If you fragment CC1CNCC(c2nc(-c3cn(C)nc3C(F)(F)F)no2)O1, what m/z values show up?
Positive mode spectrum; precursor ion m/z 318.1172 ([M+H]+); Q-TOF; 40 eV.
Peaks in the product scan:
100.076 -> 100
72.081 -> 71
171.048 -> 28
70.066 -> 17
82.066 -> 9
191.055 -> 9
199.044 -> 8
80.050 -> 4
203.055 -> 3
151.043 -> 2
156.038 -> 2
